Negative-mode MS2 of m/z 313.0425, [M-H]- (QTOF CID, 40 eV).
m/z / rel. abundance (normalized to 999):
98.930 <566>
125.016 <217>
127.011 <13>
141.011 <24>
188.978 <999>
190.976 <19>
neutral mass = 314.0492
formula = C13H15ClN2O3S
groups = sulfonamide, benzene ring, aryl chloride
smiles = CCc1onc(C)c1NS(=O)(=O)c1cc(C)ccc1Cl
name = 2-chloro-N-(5-ethyl-3-methyl-1,2-oxazol-4-yl)-5-methylbenzene-1-sulfonamide
